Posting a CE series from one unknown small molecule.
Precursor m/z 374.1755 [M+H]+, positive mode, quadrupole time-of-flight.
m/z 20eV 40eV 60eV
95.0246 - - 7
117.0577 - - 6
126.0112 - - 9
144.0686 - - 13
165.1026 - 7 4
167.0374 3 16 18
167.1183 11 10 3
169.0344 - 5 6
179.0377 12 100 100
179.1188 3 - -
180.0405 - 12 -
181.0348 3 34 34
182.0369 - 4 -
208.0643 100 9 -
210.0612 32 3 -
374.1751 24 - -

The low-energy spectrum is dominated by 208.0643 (C10H11ClN3+), the high-energy spectrum by 179.0377 (C9H8ClN2+).
{"fragments": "208.0643 C10H11ClN3+; 179.0377 C9H8ClN2+; 167.1183 C9H15N2O+; 167.0374 C8H8ClN2+; 144.0686 C9H8N2+", "formula": "C19H24ClN5O", "smiles": "CCn1nccc1C1OCCC1CNCc1nc2cc(Cl)ccc2n1C"}
